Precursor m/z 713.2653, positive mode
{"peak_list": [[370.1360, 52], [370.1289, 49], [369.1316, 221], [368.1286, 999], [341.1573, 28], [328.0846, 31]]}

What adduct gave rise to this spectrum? [2M+Na]+. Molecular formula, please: C19H20FNO4. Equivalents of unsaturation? 10. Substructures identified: ester; amide; phenol; methoxy; benzene ring; aryl fluoride. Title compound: methyl 2-[(3-fluoro-4-hydroxyphenyl)methyl]-3-[(2-methylphenyl)formamido]propanoate. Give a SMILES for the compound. COC(=O)C(CNC(=O)c1ccccc1C)Cc1ccc(O)c(F)c1. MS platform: Bruker timsTOF Pro 2. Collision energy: 60 eV. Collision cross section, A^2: 261.4.
